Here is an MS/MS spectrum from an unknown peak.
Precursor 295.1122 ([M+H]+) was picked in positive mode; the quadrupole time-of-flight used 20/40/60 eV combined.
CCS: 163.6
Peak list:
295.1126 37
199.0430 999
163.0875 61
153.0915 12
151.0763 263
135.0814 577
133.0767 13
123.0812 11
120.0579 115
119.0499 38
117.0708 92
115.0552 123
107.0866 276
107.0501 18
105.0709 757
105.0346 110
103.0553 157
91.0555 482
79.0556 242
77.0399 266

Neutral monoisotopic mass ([M+H]+): 295.1122 - 1.0073 = 294.1049 Da
Elemental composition C14H18N2O3S (+3.8 ppm, RDBE 7), picked from 39 formulas within 10 ppm.
Identify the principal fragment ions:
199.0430 C9H11O3S+, loss of C5H8N2
135.0814 C9H11O+, loss of C5H8N2O2S
107.0866 C8H11+, loss of C6H8N2O3S
105.0709 C8H9+, loss of C6H10N2O3S
103.0553 C8H7+, loss of C6H12N2O3S
91.0555 C7H7+, loss of C7H12N2O3S
77.0399 C6H5+, loss of C8H14N2O3S; phenyl
Assign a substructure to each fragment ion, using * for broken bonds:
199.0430 *S(=O)(=O)c1ccc(OC)c(C)c1C
135.0814 *c1ccc(OC)c(C)c1C
107.0866 *c1ccc(*)c(C)c1C
105.0709 *c1ccc(*)c(C)c1C
We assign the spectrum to 1-(4-methoxy-2,3-dimethylbenzenesulfonyl)-3,5-dimethyl-1H-pyrazole, formula C14H18N2O3S, SMILES COc1ccc(S(=O)(=O)n2nc(C)cc2C)c(C)c1C.
